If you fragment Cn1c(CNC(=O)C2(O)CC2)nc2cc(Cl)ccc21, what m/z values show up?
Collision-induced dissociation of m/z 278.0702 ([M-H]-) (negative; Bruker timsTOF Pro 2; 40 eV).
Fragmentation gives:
- 165.0227(100%)
- 135.9961(24%)
- 129.0456(10%)
- 151.0074(8%)
- 178.0184(7%)
- 180.0339(6%)
- 111.0002(3%)
- 138.0109(3%)
